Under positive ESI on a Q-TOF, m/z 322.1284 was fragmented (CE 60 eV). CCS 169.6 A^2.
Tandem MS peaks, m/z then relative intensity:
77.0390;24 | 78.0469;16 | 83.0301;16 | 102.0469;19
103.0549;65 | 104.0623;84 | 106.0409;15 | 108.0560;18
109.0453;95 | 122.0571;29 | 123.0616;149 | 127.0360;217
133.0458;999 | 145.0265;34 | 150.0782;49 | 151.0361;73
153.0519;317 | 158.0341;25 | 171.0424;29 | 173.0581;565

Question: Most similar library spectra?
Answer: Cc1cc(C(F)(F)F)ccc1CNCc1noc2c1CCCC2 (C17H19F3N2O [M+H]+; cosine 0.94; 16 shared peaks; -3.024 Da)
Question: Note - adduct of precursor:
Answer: [M+H]+
Question: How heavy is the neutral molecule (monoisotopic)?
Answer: 321.1201
Question: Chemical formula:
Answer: C15H14F3N5
Question: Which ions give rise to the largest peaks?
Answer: 173.0581 C9H8F3+; 153.0519 C9H7F2+; 133.0458 C9H6F+
Question: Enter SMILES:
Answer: Cc1cc(C(F)(F)F)ccc1CNc1ncnc2c1ncn2C
